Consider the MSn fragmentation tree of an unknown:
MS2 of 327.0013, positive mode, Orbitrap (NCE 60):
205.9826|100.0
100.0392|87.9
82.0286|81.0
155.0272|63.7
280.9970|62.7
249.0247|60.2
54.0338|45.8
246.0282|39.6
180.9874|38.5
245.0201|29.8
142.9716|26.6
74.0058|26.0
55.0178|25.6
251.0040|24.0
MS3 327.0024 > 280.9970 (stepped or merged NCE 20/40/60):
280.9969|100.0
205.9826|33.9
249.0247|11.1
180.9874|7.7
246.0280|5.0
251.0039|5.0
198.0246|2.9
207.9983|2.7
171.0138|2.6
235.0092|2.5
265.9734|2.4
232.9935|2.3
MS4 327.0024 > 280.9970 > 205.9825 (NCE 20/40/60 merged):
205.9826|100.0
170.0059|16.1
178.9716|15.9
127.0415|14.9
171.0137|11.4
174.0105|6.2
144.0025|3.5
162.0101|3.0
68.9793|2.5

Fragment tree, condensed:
C13H12ClN2O2S2+ -(CH2O2)-> C12H10ClN2S2+ -(C2H5NS)-> C10H5ClNS+
{"adduct": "[M+H]+", "formula": "C13H11ClN2O2S2", "smiles": "CSc1ncc(CC(=O)O)c(Sc2ccc(Cl)cc2)n1"}
